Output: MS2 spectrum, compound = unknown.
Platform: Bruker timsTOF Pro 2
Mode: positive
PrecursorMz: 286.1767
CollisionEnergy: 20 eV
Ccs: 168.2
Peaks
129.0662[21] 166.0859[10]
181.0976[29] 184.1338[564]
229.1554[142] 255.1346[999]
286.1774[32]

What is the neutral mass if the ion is [M+H]+? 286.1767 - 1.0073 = 285.1694 Da.
10 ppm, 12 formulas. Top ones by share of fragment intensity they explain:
C13H23N3O4 +2.0 ppm, 99%
C11H25F2N3OS +2.7 ppm, 65%
C8H24ClN7O2 +5.0 ppm, 57%
C13H24ClN5 -9.1 ppm, 1%
No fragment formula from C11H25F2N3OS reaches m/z 184.1338, yet C13H23N3O4 explains it as C10H18NO2+.
Preferred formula C13H23N3O4 -- +2.0 ppm, RDBE 4, strongest fragment support.
Can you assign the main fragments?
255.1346 C12H19N2O4+, loss of methylamine (CH5N)
229.1554 C11H21N2O3+, loss of C2H3NO
184.1338 C10H18NO2+, loss of C3H6N2O2
Annotation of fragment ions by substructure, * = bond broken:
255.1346 *C(=O)NC(=O)C(C)N1CCCC(C(=O)OCC)C1
229.1554 *NC(=O)C(C)N1CCCC(C(=O)OCC)C1
184.1338 *C(C)N1CCCC(C(=O)OCC)C1
Conclusion: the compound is CCOC(=O)C1CCCN(C(C)C(=O)NC(=O)NC)C1, formula C13H23N3O4.
